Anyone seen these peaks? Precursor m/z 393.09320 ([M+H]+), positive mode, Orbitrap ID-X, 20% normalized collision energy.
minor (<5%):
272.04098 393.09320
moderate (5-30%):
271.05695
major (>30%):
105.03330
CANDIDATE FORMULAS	C21H16F4OS (+0.3 ppm), C18H20N2O4S2 (-1.3 ppm), C16H14F2N6O2S (-2.0 ppm), C9H19F6N4O2PS (-2.9 ppm); 97 CHNOPSFCl formulas within 5 ppm
FORMULA	C18H20N2O4S2
PRECURSOR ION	C18H21N2O4S2+
FRAGMENTS	272.04098 C11H14NO3S2+, 271.05695 C11H15N2O2S2+, 105.03330 C7H5O+
SMILES	CS(=O)(=O)c1csc(C(=O)N2CCC(NC(=O)c3ccccc3)CC2)c1
